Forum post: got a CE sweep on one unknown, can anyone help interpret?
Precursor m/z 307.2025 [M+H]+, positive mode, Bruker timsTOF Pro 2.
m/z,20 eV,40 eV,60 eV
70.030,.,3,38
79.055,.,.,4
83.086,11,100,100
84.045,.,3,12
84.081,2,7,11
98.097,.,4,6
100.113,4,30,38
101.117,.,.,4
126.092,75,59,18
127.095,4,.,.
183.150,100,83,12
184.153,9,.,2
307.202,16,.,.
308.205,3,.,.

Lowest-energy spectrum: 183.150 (C10H19N2O+) on top. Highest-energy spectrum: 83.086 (C6H11+) on top.
Formula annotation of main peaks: 183.150 C10H19N2O+, 126.092 C7H12NO+, 100.113 C6H14N+, 84.081 C5H10N+, 84.045 C4H6NO+, 83.086 C6H11+, 70.030 C3H4NO+
Formula: C17H26N2O3
2D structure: O=C(NCC(C)Oc1cccc(OC)c1)N1C(C)CCC1C
